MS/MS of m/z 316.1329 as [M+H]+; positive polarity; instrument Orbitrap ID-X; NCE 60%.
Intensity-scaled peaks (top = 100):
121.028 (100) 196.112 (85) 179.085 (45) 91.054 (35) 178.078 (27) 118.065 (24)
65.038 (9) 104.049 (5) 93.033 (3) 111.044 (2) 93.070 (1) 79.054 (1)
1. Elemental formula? C21H17NO2
2. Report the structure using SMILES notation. c1ccc(O)c(C2=NC(c3ccccc3)C(c3ccccc3)O2)c1
